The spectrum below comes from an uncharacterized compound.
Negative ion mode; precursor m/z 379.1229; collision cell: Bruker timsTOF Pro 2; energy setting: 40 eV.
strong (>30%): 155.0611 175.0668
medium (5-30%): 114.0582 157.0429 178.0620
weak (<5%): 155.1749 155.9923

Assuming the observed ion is [M+HCOO]-, M is 379.1229 - 44.9982 = 334.1247 Da.
Formula: C16H16F2N4O2, +1.7 ppm, RDBE 10 (one of 68 candidates at 10 ppm).
Fragment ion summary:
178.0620 C8H8N3O2-, loss of C9H9F2NO2
175.0668 C10H8FN2-, loss of C7H9FN2O4
155.0611 C10H7N2-, loss of C7H10F2N2O4
These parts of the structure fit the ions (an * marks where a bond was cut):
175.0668 *c1cnn(-c2ccccc2F)c1C
155.0611 *c1ccccc1-n1ncc(*)c1C
We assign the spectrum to (2S,4R)-4-fluoro-1-[1-(2-fluorophenyl)-5-methyl-1H-pyrazole-4-carbonyl]pyrrolidine-2-carboxamide, formula C16H16F2N4O2, SMILES Cc1c(C(=O)N2CC(F)CC2C(N)=O)cnn1-c1ccccc1F.
